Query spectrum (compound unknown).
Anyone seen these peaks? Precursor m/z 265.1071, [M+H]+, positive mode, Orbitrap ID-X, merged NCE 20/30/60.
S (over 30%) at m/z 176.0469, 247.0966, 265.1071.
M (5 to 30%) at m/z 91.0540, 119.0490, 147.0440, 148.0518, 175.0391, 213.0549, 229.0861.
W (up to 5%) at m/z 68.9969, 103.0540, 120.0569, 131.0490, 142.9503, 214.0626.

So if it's [M+H]+, the molecule itself is 265.1071 - 1.0073 = 264.0998 Da.
Filtering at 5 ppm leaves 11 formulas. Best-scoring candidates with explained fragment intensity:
C14H16O5 +0.2 ppm, 84%
C12H18F2O2S +1.0 ppm, 79%
C7H16N6O3S -2.4 ppm, 71%
C8H17N4O4P +4.1 ppm, 40%
Top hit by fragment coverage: C14H16O5 [+0.2 ppm, RDBE 7]
Main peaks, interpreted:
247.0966 C14H15O4+, loss of water (H2O)
229.0861 C14H13O3+, loss of two waters (H4O2)
213.0549 C13H9O3+, loss of CH8O2
176.0469 C10H8O3+, loss of C4H9O2
175.0391 C10H7O3+, loss of C4H10O2
148.0518 C9H8O2+, loss of C5H9O3
147.0440 C9H7O2+, loss of C5H10O3
119.0490 C8H7O+, loss of C6H10O4
91.0540 C7H7+, loss of C7H10O5; benzyl/tropylium
Bond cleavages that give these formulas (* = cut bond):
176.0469 *Cc1cc2ccc(=O)oc2cc1O
175.0391 *Cc1cc2ccc(=O)oc2cc1O
147.0440 *c1cc2ccc(=O)oc2cc1*
Everything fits (+)-Peusedanol, C14H16O5, SMILES CC(C)(O)C(O)Cc1cc2ccc(=O)oc2cc1O.
NP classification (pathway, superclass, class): Shikimates and Phenylpropanoids > Coumarins
What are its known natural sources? Peucedanum japonicum
